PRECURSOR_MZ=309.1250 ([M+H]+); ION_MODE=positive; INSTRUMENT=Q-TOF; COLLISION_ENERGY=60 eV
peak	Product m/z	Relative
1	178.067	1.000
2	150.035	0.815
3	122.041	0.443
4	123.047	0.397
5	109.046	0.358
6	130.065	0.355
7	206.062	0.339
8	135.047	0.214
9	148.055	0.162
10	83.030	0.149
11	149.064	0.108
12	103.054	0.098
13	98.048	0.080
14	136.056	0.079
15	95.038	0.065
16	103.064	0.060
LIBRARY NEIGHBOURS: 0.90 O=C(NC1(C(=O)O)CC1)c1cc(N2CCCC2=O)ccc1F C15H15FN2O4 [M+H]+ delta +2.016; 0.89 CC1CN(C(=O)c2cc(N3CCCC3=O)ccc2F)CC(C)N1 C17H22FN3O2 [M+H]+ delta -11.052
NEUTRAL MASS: 308.1172
FORMULA: C15H17FN2O4
PRECURSOR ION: C15H18FN2O4+
FRAGMENTS: 178.067 C10H9FNO+, 150.035 C8H5FNO+, 130.065 C9H8N+, 122.041 C7H5FN+, 109.046 C7H6F+
DIAGNOSTIC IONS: 109.046 = fluorobenzyl
SMILES: CC(CNC(=O)c1cc(N2CCCC2=O)ccc1F)C(=O)O
